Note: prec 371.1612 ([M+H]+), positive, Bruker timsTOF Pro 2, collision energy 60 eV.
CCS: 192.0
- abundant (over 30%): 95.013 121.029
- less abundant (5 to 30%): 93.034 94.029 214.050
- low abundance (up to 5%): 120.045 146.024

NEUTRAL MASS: 370.1529
FORMULA: C20H22N2O5
SMILES: CCOC(=O)C1CCCN(C(=O)c2ccc(NC(=O)c3ccco3)cc2)C1
